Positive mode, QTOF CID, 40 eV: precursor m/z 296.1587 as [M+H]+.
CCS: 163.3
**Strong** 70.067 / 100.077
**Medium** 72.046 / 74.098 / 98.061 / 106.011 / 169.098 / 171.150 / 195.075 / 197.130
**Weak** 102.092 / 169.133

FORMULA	C12H20F3N3O2
SMILES	CCN(CC)C(=O)C1CCCN1C(=O)NCC(F)(F)F
